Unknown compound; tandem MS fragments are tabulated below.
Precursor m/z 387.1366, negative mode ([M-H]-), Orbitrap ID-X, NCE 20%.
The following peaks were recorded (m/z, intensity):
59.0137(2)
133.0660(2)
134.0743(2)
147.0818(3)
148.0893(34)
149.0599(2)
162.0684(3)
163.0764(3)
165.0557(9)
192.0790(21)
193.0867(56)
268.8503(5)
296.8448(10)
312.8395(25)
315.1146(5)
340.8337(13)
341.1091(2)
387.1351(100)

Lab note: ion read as [M-H]-, so M = 387.1366 + 1.0073 = 388.1439 Da.
Taking C22H25ClO4 from the 63 candidates at 5 ppm (-0.7 ppm error, RDBE 10).
Fragment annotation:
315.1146 C19H20ClO2-, loss of C3H4O2
193.0867 C11H13O3-, loss of C11H11ClO
192.0790 C11H12O3-, loss of C11H12ClO
148.0893 C10H12O-, loss of C12H12ClO3
Proposed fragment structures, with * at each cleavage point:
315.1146 *c1ccc(OCc2cc(Cl)cc3c2OC(C)(C)C3)c(C)c1C
193.0867 *Oc1ccc(CCC(=O)O)c(C)c1C
192.0790 *Oc1ccc(CCC(=O)O)c(C)c1C
Compound: Cc1c(CCC(=O)O)ccc(OCc2cc(Cl)cc3c2OC(C)(C)C3)c1C; Formula: C22H25ClO4
